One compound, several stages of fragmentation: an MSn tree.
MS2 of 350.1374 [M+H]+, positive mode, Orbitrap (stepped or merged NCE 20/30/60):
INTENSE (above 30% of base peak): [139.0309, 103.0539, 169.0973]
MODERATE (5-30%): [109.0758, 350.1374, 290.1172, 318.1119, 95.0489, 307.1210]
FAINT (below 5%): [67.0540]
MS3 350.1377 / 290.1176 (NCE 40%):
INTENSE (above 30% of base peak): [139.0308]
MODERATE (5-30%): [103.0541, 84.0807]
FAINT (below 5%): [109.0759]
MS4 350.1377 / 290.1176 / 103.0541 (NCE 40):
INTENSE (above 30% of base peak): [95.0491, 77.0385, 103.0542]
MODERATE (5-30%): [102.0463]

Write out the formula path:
C16H21ClN5O2+, minus C2H4O2 gives C14H17ClN5+, minus C6H10ClN5 gives C8H7+
Q: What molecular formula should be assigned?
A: C16H20ClN5O2
Q: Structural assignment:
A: COC(=O)C1CCN(c2nnnn2CCc2ccc(Cl)cc2)CC1
